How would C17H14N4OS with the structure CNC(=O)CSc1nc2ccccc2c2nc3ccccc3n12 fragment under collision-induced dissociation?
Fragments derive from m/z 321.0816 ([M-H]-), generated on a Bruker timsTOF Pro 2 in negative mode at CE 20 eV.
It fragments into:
Tall [30-100%]: 234.068	247.099
Medium [5-30%]: 250.045
Ion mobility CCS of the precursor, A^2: 171.6
